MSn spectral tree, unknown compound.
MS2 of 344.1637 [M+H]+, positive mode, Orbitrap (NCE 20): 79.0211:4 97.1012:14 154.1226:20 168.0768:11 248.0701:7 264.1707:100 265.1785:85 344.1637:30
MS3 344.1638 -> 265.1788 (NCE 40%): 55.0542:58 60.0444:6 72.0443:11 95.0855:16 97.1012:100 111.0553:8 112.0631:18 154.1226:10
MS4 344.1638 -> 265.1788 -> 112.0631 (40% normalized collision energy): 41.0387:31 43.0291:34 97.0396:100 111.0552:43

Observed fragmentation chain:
C15H26N3O4S+ -(CH3O2S)-> C14H23N3O2+ -(C9H15NO)-> C5H8N2O+
Question: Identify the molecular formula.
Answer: C15H25N3O4S
Question: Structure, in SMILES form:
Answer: CN(CC1CCCCC1)C(=O)c1nnc(C(C)(C)S(C)(=O)=O)o1
